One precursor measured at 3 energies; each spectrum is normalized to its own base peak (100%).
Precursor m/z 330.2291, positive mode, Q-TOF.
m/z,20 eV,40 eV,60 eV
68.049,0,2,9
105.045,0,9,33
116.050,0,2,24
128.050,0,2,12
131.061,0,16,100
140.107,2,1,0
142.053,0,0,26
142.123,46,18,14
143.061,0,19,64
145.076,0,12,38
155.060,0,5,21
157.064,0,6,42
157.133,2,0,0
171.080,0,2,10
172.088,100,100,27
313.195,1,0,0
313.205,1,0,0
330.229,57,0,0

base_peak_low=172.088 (C10H10N3+); base_peak_high=131.061 (C8H7N2+)
adduct	[M+H]+
formula	C18H27N5O
smiles	Cn1cc(CNCC2CCN(CCO)CC2)c(-c2cccnc2)n1
